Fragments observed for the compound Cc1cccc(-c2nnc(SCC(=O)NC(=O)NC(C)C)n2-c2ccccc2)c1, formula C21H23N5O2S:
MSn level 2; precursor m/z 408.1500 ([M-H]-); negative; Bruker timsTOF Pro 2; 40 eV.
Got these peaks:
117.046 → 74
234.104 → 339 [C15H12N3-]
249.114 → 166
266.077 → 999 [C15H12N3S-]
323.097 → 70 [C17H15N4OS-]
CCS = 200.7
